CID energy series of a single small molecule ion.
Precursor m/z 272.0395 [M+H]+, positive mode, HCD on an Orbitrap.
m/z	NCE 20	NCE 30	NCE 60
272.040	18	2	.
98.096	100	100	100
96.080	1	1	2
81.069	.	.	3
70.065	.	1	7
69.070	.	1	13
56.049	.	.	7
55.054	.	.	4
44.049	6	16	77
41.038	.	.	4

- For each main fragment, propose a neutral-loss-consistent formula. 98.096 C6H12N+, 69.070 C5H9+, 44.049 C2H6N+
- Molecular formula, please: C10H14BrN3O
- Best-matching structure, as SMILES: Brc1cnc(OCC2CCCNC2)nc1
